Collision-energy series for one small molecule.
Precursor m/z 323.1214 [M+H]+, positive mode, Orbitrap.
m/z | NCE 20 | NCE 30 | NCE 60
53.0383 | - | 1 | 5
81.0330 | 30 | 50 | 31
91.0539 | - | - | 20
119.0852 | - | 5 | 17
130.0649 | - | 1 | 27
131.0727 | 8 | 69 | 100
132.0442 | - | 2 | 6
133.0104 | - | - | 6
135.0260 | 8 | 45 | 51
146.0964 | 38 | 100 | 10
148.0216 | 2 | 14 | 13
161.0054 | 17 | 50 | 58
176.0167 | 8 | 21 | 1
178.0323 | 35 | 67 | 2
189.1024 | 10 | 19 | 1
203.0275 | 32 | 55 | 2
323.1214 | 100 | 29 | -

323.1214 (C19H19N2OS+) is most intense at low collision energy but is overtaken by 131.0727 (C9H9N+) at high collision energy.
{"fragments": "203.0275 C10H7N2OS+, 189.1024 C11H13N2O+, 178.0323 C9H8NOS+, 176.0167 C9H6NOS+, 161.0054 C9H5OS+, 148.0216 C8H6NS+, 146.0964 C10H12N+, 135.0260 C8H7S+", "formula": "C19H18N2OS", "smiles": "Cc1cc(C)c(C=NNC(=O)c2csc3ccccc23)c(C)c1"}
